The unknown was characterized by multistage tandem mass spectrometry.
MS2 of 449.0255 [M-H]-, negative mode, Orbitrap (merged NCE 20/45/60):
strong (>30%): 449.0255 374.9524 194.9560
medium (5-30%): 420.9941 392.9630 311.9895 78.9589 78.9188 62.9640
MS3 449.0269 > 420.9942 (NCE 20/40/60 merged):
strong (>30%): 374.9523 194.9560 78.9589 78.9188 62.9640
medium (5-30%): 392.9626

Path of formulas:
C19H19BrN2O4P- -(C2H4)-> C17H15BrN2O4P-
What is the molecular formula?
C19H20BrN2O4P
Compound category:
Anilides
Compound:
Ibrolipim
What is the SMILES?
CCOP(=O)(Cc1ccc(C(=O)Nc2ccc(Br)cc2C#N)cc1)OCC
